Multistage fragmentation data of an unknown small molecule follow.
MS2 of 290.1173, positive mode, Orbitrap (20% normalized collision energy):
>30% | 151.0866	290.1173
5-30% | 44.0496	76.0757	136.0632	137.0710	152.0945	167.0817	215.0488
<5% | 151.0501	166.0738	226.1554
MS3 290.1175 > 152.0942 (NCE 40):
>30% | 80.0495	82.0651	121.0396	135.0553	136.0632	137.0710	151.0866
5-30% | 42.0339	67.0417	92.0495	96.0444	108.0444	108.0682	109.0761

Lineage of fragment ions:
C11H20N3O4S+ -(C3H8NO3S)-> C8H12N2O+
- What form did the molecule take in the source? [M+H]+
- So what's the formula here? C11H19N3O4S
- What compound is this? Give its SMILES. n1cc(NCCOC)c(S(=O)(=O)NCC)cc1OC
